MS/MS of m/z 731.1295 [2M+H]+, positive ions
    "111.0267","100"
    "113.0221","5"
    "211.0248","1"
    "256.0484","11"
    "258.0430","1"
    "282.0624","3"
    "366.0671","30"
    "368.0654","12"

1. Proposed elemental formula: C16H16ClN3O3S
2. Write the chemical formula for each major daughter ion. 366.0671 C16H17ClN3O3S+, 256.0484 C10H11ClN3O3+, 111.0267 C6H7S+
3. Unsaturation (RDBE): 10
4. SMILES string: CC(=O)Nc1ccc(NC(=O)C(=O)NC(C)c2cccs2)cc1Cl
5. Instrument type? Bruker timsTOF Pro 2
6. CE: stepped 20/40/60 eV
7. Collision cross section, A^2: 263.3
